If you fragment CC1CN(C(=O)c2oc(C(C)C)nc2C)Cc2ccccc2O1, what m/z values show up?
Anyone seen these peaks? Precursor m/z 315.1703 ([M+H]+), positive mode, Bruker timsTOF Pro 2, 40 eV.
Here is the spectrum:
84.045 | 39% (C4H6NO+); 96.081 | 26% (C6H10N+)
107.050 | 38% (C7H7O+); 111.068 | 20% (C6H9NO+)
124.076 | 100% (C7H10NO+); 126.092 | 36% (C7H12NO+)
152.071 | 75% (C8H10NO2+); 162.092 | 39% (C10H12NO+)
193.098 | 12% (C10H13N2O2+); 209.129 | 55% (C11H17N2O2+)
246.113 | 10%; 315.171 | 82% (C18H23N2O3+)
